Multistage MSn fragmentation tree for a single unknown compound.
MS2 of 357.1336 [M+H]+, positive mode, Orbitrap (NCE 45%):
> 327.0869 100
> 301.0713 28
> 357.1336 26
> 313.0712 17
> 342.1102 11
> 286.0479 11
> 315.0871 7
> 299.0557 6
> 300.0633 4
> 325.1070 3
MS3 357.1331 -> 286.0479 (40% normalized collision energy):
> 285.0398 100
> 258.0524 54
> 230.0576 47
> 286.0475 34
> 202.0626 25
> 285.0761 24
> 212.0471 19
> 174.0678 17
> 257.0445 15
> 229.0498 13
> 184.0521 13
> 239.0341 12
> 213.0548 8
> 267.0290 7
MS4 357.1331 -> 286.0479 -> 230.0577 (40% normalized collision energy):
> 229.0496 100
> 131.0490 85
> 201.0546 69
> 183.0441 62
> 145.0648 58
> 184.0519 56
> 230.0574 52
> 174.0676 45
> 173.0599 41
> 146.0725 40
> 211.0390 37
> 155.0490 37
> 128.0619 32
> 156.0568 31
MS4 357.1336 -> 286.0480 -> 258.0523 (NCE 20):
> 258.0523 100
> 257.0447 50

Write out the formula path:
C20H21O6+ -(C5H11)-> C15H10O6+ -(C2O2)-> C13H10O4+
C20H21O6+ -(C5H11)-> C15H10O6+ -(CO)-> C14H10O5+
What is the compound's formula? C20H20O6. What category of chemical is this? Phenalenes / Phenalenones. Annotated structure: COC1=C(O)c2c(O)c3c(c4c(C)cc(O)c(c24)C1=O)OC(C)C3(C)C. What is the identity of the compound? (+/-)-Deoxyherqueinone.
